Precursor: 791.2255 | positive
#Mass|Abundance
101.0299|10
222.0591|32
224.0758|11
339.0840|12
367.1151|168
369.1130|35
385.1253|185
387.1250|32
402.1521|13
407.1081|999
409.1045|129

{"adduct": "[2M+Na]+", "formula": "C17H24N2O4S2", "groups": "amide; alcohol; sulfonamide; thioether; benzene ring", "smiles": "c1cc2c(cc1S(=O)(=O)N1CCSCC1CCO)N(C(C)=O)CCC2", "instrument": "Bruker timsTOF Pro 2", "collision_energy": "20/40/60 eV combined", "ccs": "266.4"}
